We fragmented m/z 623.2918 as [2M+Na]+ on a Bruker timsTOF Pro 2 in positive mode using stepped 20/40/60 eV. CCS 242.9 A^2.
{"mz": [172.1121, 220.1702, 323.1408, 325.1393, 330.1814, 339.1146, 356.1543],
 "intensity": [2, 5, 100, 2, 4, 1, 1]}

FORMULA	C14H24N2O3S
FRAGMENTS	220.1702 C14H22NO+
SMILES	NS(=O)(=O)CC1CCCN1C(=O)CC1CC2CCC1C2
